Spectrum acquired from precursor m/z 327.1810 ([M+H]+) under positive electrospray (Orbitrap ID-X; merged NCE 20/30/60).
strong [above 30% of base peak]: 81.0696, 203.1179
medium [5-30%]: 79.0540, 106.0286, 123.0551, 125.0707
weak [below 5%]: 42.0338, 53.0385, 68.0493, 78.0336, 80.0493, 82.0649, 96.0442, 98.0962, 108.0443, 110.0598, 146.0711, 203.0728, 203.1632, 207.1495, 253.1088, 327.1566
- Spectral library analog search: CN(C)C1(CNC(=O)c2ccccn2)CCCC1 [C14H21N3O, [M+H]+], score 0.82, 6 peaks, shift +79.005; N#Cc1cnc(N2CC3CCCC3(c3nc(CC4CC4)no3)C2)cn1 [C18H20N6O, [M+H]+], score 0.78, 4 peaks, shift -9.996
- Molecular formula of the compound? C18H22N4O2
- What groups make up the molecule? amide, pyridine, pyrimidine
- SMILES: Cc1cc(C)nc(OC2CCC(NC(=O)c3cccnc3)CC2)n1
